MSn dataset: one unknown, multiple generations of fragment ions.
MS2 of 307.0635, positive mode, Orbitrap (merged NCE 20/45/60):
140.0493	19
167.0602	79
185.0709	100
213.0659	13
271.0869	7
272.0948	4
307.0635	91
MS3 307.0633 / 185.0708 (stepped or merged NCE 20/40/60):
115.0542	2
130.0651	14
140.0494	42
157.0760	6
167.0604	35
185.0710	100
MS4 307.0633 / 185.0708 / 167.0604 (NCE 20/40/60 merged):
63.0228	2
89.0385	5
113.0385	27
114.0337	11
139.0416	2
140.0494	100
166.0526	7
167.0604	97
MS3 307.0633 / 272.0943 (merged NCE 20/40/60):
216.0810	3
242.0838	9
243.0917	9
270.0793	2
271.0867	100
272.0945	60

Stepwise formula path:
C18H12ClN2O+, minus Cl gives C18H12N2O+
Selected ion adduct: [M+H]+
Which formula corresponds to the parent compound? C18H11ClN2O
Propose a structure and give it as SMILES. O=C(c1ccccc1Cl)c1nccc2c1[nH]c1ccccc12
